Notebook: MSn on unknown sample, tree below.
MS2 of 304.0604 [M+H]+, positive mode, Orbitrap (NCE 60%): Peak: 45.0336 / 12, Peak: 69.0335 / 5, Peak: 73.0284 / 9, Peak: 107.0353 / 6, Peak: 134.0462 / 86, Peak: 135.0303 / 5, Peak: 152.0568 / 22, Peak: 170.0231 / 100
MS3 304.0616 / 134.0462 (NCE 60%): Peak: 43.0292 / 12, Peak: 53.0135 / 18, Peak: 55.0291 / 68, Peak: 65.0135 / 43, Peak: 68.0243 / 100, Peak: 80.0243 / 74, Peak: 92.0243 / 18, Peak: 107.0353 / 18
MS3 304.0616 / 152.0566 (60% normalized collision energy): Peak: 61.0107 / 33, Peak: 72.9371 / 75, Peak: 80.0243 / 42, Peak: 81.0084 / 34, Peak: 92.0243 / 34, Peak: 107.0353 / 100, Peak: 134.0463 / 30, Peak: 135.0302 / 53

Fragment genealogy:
C10H12ClFN5O3+, minus C5H8ClFO3 gives C5H4N5+
{"formula": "C10H11ClFN5O3", "name": "Clofarabine", "smiles": "Nc1nc(Cl)nc2c1ncn2C1OC(CO)C(O)C1F"}
